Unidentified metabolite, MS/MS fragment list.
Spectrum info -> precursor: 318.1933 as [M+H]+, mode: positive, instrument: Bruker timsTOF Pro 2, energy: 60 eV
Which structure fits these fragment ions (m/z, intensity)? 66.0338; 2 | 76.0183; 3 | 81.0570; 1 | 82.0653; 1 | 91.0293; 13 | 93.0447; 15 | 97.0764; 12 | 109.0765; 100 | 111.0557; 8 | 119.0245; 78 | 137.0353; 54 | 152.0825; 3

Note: [M+H]+ assumed; M = 318.1933 - 1.0073 = 317.1860 Da.
10 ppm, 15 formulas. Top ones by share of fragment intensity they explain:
C13H24FN5O3 -0.9 ppm, 68%
C16H23N5O2 +2.7 ppm, 100%
C11H24ClN9 +5.4 ppm, 95%
Assigned: C16H23N5O2; ppm error +2.7; rings + double bonds 8.
Candidate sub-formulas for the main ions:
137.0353 C6H5N2O2+, loss of C10H19N3
119.0245 C6H3N2O+, loss of C10H21N3O
111.0557 C5H7N2O+, loss of C11H17N3O
109.0765 C6H9N2+, loss of C10H15N3O2
97.0764 C5H9N2+, loss of C11H15N3O2
93.0447 C5H5N2+, loss of C11H19N3O2
91.0293 C5H3N2+, loss of C11H21N3O2
Product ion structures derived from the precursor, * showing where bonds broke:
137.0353 *Oc1ccc(NC(*)=O)cn1
119.0245 *C(=O)Nc1ccc(*)nc1
111.0557 *Nc1ccc(O*)nc1
109.0765 *Cc1cnn(C)c1C
Hence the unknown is Cc1c(CNC(=O)Nc2ccc(OCC(C)C)nc2)cnn1C, corresponding to C16H23N5O2.
